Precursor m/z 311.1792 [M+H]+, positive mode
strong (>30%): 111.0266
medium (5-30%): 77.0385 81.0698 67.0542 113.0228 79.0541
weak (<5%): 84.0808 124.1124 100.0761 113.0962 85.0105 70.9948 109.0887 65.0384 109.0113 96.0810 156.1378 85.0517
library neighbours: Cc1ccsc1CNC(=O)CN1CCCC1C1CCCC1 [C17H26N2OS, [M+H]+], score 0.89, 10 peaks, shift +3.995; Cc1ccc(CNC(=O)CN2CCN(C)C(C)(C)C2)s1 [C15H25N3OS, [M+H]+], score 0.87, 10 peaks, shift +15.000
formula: C16H26N2O2S
groups: amide, methoxy, tertiary amine, piperidine, thiophene
smiles: COC1CCN(CC(=O)NCc2sccc2C)CC1(C)C
instrument: Bruker timsTOF Pro 2
collision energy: 60 eV
ccs: 179.9
